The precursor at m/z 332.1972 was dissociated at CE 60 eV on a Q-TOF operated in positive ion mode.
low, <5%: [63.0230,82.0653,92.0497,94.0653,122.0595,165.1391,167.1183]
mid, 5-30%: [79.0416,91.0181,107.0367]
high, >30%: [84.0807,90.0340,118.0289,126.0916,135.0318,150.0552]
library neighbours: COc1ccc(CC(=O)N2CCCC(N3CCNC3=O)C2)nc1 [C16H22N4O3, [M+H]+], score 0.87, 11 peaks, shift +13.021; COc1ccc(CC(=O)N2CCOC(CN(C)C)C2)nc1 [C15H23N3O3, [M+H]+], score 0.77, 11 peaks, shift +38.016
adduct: [M+H]+
neutral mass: 331.1896
formula: C18H25N3O3
fragments: 150.0552 C8H8NO2+, 118.0289 C7H4NO+, 84.0807 C5H10N+
smiles: COc1cc(CC(=O)N2CCCC2CN(C(C)=O)C2CC2)ccn1
